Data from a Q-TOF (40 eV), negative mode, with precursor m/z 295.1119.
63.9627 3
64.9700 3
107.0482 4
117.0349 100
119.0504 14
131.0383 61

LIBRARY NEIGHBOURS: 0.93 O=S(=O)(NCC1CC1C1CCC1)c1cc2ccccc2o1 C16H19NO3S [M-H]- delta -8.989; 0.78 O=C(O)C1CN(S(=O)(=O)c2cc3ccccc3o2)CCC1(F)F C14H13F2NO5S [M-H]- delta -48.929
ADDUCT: [M-H]-
CANDIDATE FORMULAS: C14H20N2O3S (-1.0 ppm), C12H22FO5P (+1.0 ppm), C11H21FN2O4S (-4.8 ppm), C14H17FN2O4 (+6.6 ppm), C10H16N8OS (+8.1 ppm); 33 CHNOPSFCl formulas within 10 ppm
FORMULA: C14H20N2O3S
SMILES: CCCCC(CN)NS(=O)(=O)c1cc2ccccc2o1
